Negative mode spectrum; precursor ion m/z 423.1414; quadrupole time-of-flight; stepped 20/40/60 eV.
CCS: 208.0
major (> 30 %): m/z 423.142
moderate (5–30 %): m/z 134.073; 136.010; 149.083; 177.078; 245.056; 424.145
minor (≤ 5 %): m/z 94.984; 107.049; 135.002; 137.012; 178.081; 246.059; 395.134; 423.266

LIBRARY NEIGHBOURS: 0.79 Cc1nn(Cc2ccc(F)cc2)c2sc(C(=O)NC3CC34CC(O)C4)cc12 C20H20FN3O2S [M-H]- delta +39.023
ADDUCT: [M-H]-
NEUTRAL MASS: 424.1482
FORMULA: C21H21FN6OS
GROUPS: amide, benzene ring, piperidine, thiophene, pyrazole, aryl fluoride
SMILES: Cc1nn(Cc2ccc(F)cc2)c2sc(C(=O)N3CCCCC3c3nc[nH]n3)cc12
